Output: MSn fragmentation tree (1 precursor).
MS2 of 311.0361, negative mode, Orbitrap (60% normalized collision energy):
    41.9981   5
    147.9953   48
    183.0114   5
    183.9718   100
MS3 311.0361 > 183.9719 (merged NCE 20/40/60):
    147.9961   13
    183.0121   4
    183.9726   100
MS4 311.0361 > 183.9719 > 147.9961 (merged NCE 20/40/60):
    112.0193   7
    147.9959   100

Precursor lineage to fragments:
C14H13Cl2N2O2- -(C6H9NO2)-> C8H4Cl2N- -(ClH)-> C8H3ClN-
Adduct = [M-H]-
Formula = C14H14Cl2N2O2
Smiles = CC1(NC(=O)c2cc3c(Cl)c(Cl)ccc3[nH]2)CCOC1
